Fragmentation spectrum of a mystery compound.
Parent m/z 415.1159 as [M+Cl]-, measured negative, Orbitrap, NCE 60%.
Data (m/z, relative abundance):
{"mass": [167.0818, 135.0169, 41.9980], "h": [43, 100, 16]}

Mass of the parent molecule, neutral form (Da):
380.1460
Precursor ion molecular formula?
C18H19ClF3N4O2-
Annotate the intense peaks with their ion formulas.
167.0818 C8H11N2O2-, 135.0169 C4H2F3N2-, 41.9980 CNO-
Ion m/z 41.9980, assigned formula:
CNO-
Mass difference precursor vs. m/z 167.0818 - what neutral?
C10H8ClF3N2
Substructure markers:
41.9980 = cyanate
Molecular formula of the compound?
C18H19F3N4O2
Compute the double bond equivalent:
10
Translate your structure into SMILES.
CNC(=O)C1(NC(=O)c2cccc(-n3nccc3C(F)(F)F)c2)CCCC1
